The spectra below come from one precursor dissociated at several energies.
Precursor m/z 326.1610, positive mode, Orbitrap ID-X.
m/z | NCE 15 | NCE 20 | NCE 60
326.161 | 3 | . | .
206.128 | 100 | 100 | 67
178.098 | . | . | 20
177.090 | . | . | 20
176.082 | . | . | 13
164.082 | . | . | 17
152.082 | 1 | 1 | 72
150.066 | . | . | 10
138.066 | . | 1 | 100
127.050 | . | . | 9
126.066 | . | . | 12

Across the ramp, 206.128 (C11H16N3O+) is the base peak at the low end and 138.066 (C6H8N3O+) at the high end.
- Precursor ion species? [M+H]+
- Give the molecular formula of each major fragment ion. 206.128 C11H16N3O+; 178.098 C9H12N3O+; 177.090 C9H11N3O+; 176.082 C9H10N3O+; 164.082 C8H10N3O+; 152.082 C7H10N3O+; 138.066 C6H8N3O+; 126.066 C5H8N3O+
- Anyone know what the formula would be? C17H19N5O2
- Structure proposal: COc1cnc(N2CCC(COc3cc(C#N)ccn3)CC2)nc1
